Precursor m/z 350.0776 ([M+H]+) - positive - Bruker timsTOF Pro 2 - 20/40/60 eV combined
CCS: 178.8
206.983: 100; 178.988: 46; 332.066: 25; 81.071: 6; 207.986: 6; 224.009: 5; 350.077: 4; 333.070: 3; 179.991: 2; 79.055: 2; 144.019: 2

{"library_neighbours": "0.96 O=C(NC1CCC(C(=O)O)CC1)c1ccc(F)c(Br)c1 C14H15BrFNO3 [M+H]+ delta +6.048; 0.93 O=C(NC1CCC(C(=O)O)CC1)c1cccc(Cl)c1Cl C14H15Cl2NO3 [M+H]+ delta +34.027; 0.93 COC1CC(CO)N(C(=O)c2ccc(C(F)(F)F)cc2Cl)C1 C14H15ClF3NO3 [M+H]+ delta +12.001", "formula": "C15H15ClF3NO3", "fragments": "332.066 C15H14ClF3NO2+, 224.009 C8H6ClF3NO+, 178.988 C7H3ClF3+, 81.071 C6H9+", "groups": "carboxylic acid; amide; benzene ring; trifluoromethyl; aryl chloride", "smiles": "c1c(Cl)cc(C(F)(F)F)cc1C(=O)NC1CCC(C(=O)O)CC1"}
